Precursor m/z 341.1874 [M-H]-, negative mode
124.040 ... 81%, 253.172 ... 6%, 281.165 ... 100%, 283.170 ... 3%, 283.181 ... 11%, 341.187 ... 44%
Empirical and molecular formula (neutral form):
C20H26N2O3
Label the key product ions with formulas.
283.181 C18H23N2O-, 281.165 C18H21N2O-, 124.040 C6H6NO2-
What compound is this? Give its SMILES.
COc1ncccc1OCC(=O)Nc1c(C(C)C)cccc1C(C)C
MS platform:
Bruker timsTOF Pro 2
Energy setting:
20 eV
CCS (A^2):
185.7
